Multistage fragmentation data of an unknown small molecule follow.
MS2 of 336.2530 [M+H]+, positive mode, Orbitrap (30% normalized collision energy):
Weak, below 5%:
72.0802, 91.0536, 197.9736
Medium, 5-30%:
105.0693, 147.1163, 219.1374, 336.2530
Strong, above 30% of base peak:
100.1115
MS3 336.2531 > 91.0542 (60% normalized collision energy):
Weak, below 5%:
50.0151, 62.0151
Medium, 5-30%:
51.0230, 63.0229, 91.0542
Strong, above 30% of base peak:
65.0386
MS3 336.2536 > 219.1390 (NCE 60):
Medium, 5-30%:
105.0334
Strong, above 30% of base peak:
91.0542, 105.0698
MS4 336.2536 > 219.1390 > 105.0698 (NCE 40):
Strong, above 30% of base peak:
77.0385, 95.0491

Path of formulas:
C20H34NO3+ -(C13H27NO3)-> C7H7+
C20H34NO3+ -(C6H15NO)-> C14H19O2+ -(C6H10O2)-> C8H9+
Molecular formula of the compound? C20H33NO3. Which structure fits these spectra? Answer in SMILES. CCN(CC)CCOCCOC(=O)C(CC)(CC)c1ccccc1. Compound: Oxeladin.
